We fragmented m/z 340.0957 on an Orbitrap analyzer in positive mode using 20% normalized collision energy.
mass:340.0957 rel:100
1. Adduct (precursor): [M+H]+
2. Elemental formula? C17H14ClN5O
